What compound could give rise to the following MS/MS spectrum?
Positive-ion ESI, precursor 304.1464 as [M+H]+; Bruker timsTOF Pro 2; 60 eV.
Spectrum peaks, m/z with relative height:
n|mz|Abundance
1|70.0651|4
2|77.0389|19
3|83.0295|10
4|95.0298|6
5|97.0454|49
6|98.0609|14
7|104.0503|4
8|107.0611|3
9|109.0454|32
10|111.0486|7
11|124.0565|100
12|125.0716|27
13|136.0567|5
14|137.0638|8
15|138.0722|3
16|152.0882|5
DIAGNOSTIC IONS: 109.0454 = fluorobenzyl; 77.0389 = phenyl
FORMULA: C16H18FN3O2
GROUPS: amide, benzene ring, pyrimidine, aryl fluoride
SMILES: Cc1ccc(NC(=O)CCn2cnc(C)c(C)c2=O)cc1F
